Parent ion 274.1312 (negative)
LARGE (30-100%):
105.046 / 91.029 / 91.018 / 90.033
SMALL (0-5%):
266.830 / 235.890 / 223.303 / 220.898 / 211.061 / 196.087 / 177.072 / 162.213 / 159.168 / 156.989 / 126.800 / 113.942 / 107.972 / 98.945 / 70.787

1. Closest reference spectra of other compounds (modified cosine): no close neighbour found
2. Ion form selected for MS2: [M-H]-
3. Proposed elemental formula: C13H17N5O2
4. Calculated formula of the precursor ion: C13H16N5O2-
5. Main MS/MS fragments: 105.046 C6H5N2-; 91.029 C5H3N2-; 90.033 C6H4N-
6. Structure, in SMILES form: COC1CN(C(=O)c2cccn2C)CC1c1c[nH]nn1
7. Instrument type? Bruker timsTOF Pro 2
8. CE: 60 eV
9. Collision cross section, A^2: 165.8
